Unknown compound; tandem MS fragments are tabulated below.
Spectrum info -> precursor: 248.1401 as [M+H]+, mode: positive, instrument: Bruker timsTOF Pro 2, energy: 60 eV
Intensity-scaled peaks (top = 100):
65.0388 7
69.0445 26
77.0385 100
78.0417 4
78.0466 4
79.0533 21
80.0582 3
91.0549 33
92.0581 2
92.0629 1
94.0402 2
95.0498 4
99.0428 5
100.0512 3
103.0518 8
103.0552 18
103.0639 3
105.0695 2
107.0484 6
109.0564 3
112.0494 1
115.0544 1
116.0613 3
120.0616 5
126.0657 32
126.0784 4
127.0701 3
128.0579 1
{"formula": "C13H17N3O2", "groups": "benzene ring", "smiles": "C(Cn1ncn(C)c1=O)Oc1cccc(CC)c1"}
